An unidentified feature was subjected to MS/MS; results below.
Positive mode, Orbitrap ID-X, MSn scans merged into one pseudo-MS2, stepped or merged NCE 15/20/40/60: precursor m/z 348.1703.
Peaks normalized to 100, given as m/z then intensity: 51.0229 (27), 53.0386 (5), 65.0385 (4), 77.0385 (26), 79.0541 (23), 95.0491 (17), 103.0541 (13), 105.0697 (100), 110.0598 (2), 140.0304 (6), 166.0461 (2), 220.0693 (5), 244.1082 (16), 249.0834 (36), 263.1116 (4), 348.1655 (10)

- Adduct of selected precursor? [M+H]+
- Suggest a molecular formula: C21H21N3O2
- Report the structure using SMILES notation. Cc1ccc(Cn2nc(C(=O)NC(C)c3ccccc3)ccc2=O)cc1
